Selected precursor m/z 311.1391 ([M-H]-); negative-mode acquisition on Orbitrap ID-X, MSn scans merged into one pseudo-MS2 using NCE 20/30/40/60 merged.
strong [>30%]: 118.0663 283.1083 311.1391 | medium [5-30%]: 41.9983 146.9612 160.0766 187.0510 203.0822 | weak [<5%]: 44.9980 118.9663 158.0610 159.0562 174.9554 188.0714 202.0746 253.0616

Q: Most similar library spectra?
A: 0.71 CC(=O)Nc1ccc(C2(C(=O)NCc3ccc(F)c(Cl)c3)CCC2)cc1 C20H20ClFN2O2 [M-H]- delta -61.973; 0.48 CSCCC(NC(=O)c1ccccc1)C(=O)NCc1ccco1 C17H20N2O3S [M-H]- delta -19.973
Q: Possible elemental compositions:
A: C13H29ClN2S2 (+1.0 ppm), C10H24N4O5S (-1.2 ppm), C8H18F2N8O3 (-2.0 ppm), C18H20N2O3 (-3.3 ppm), C11H25N2O6P (+4.3 ppm); 18 CHNOPSFCl formulas within 5 ppm
Q: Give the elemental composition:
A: C18H20N2O3
Q: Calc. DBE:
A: 10
Q: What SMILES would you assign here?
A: CC(=O)Nc1ccc(C2(C(=O)NCc3ccco3)CCC2)cc1
Q: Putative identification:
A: 1-(4-ACETAMIDOPHENYL)-N-[(FURAN-2-YL)METHYL]CYCLOBUTANE-1-CARBOXAMIDE
